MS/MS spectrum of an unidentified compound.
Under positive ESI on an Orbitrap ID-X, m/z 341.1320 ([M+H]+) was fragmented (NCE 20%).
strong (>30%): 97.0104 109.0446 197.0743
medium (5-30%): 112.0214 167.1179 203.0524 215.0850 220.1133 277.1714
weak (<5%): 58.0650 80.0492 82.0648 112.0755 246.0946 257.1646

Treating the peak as [M+H]+ leaves a neutral of 341.1320 - 1.0073 = 340.1247 Da.
For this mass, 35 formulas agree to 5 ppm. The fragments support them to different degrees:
C10H22FN6O2PS +0.2 ppm, 92%
C11H22ClFN6OS -0.3 ppm, 92%
C9H18F2N8O2S +1.7 ppm, 92%
C16H21FN2O3S -2.8 ppm, 100%
C16H21FN2O3S (-2.8 ppm, RDBE 7) gives the best fit to the product ions.
MS2 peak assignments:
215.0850 C9H15N2O2S+, loss of C7H7FO
197.0743 C9H13N2OS+, loss of C7H9FO2
167.1179 C9H15N2O+, loss of C7H7FO2S
112.0214 C5H6NS+, loss of C11H16FNO3
109.0446 C7H6F+, loss of C9H16N2O3S; fluorobenzyl
58.0650 C3H8N+, loss of C13H14FNO3S
Annotation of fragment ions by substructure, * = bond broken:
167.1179 *N1CCC(C(=O)NC2CC2)CC1
109.0446 *Cc1ccc(F)cc1
58.0650 *NC1CC1
Verdict: O=C(NC1CC1)C1CCN(S(=O)(=O)Cc2ccc(F)cc2)CC1 (formula C16H21FN2O3S).
